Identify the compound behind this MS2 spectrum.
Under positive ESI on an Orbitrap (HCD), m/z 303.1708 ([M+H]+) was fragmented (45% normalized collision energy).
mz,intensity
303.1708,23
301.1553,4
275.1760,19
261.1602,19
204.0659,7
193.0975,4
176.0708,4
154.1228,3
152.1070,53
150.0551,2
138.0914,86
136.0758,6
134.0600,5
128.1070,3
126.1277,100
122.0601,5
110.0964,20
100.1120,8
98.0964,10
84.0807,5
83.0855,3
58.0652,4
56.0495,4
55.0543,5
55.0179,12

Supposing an [M+H]+ ion, M works out to 303.1708 - 1.0073 = 302.1635 Da.
Candidate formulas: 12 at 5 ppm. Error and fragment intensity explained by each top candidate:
C10H22N8OS -0.7 ppm, 99%
C17H22N2O3 +1.6 ppm, 100%
C12H23ClN6O +4.4 ppm, 91%
Final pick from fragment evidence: C17H22N2O3, at +1.6 ppm, RDBE 8.
Subformula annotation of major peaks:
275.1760 C16H23N2O2+, loss of carbon monoxide (CO)
261.1602 C15H21N2O2+, loss of C2H2O
152.1070 C9H14NO+, loss of C8H9NO2
138.0914 C8H12NO+, loss of C9H11NO2
126.1277 C8H16N+, loss of C9H7NO3
110.0964 C7H12N+, loss of C10H11NO3
55.0179 C3H3O+, loss of C14H20N2O2
Annotated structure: 1-(4-Methoxyphenyl)-3-(4-methyl-1-piperidinyl)-2,5-pyrrolidinedione (C17H22N2O3), COc1ccc(N2C(=O)CC(N3CCC(C)CC3)C2=O)cc1
